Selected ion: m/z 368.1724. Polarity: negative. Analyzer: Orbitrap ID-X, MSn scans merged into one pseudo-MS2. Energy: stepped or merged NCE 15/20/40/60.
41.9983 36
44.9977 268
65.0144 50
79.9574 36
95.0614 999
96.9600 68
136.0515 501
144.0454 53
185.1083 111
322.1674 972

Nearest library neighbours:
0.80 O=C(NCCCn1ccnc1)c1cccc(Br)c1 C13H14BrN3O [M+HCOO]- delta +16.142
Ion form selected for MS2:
[M+HCOO]-
Formula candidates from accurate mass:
C18H29NS2 (+0.2 ppm), C10H25N7O3S (+0.7 ppm), C18H21N5O (-1.3 ppm), C10H23ClFN9 (-2.2 ppm), C15H30FNOS2 (-3.4 ppm); 11 CHNOPSFCl formulas within 5 ppm
Formula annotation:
C18H21N5O
Peak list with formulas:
322.1674 C18H20N5O-, 136.0515 C6H6N3O-, 95.0614 C5H7N2-
Identify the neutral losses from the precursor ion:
CH2O2 (formic acid from the adduct) to 322.1674
Notes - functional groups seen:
amide; benzene ring; pyrazole
Output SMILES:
Cc1cc(C)n(Cc2cccc(C(=O)Nc3c(C)n[nH]c3C)c2)n1
